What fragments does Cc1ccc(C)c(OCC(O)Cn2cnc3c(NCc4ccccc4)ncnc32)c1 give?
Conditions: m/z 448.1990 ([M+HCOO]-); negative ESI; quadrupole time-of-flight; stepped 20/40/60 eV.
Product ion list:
121.0665   20 [C8H9O-] / 262.1068   3 / 280.1196   19 [C15H14N5O-] / 402.1940   100 [C23H24N5O2-] / 403.1920   7
